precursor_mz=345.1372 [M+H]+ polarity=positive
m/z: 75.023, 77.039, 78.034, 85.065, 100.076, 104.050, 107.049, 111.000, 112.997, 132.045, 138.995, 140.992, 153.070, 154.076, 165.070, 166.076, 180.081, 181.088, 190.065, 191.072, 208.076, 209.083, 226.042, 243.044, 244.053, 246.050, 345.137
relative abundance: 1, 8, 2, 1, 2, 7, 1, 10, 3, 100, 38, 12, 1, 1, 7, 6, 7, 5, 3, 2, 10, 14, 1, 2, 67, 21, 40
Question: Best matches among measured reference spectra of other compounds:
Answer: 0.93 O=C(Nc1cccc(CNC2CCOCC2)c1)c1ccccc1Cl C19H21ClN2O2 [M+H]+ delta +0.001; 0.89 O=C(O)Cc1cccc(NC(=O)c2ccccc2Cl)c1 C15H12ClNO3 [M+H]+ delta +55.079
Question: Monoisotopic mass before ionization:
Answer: 344.1292
Question: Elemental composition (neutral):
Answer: C19H21ClN2O2
Question: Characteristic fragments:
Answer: 77.039 = phenyl
Question: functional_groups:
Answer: amide, secondary amine, benzene ring, aryl chloride
Question: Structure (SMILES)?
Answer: c1ccc(Cl)c(C(=O)Nc2cccc(CNC3CCCOC3)c2)c1
Question: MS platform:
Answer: Bruker timsTOF Pro 2
Question: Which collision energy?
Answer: 20/40/60 eV combined
Question: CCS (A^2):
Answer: 187.8
